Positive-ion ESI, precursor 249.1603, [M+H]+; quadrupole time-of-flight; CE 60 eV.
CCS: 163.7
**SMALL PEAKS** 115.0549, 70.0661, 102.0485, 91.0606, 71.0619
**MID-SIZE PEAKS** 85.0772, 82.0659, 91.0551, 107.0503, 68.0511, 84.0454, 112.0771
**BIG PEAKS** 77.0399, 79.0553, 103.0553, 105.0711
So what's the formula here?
C14H20N2O2
Suggested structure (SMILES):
CCc1ccc(OCC(=O)N2CCC(N)C2)cc1
